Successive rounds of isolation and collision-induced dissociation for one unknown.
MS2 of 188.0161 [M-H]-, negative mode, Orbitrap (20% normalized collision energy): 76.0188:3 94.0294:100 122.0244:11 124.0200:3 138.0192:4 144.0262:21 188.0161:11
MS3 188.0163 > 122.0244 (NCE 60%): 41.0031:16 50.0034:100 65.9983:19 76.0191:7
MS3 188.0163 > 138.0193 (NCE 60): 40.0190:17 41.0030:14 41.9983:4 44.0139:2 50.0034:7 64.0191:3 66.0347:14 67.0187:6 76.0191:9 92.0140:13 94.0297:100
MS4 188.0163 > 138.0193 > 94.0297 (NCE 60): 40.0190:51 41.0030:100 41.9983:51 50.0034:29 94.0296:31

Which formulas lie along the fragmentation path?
C7H4F2NO3- -(CF2O)-> C6H4NO2-
C7H4F2NO3- -(CF2)-> C6H4NO3- -(CO2)-> C5H4NO-
Formula	C7H5F2NO3
Smiles	O=C(O)c1cccc(OC(F)F)n1
Name	6-(Difluoromethoxy)picolinic acid
